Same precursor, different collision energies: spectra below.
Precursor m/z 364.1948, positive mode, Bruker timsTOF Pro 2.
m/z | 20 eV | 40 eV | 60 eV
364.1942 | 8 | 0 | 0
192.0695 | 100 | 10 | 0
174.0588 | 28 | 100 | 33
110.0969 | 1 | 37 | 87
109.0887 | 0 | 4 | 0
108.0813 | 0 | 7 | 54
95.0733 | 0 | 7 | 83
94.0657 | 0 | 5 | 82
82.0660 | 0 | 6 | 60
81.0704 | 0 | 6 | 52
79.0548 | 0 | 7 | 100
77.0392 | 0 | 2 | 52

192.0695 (C7H14NO3S+) rules the low-energy spectrum, and 79.0548 (C6H7+) rules the high-energy one.
adduct	[M+H]+
formula	C20H29NO3S
smiles	O=S1(=O)CCC(O)(CN2CC3(CCCCC3)C2c2ccccc2)CC1
